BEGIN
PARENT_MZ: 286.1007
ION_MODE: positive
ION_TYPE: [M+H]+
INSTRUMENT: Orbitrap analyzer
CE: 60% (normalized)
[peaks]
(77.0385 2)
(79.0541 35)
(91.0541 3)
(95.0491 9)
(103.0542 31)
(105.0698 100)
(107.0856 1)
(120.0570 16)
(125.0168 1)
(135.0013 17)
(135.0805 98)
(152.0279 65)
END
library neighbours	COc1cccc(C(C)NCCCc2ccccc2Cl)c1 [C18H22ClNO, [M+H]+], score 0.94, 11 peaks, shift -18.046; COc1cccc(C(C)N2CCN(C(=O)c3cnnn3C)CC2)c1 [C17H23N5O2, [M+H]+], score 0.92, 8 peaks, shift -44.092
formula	C15H15N3OS
diagnostic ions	91.0541 = benzyl/tropylium; 77.0385 = phenyl
rdbe	10
smiles	COc1ccc(C(C)Nc2ncnc3sccc23)cc1
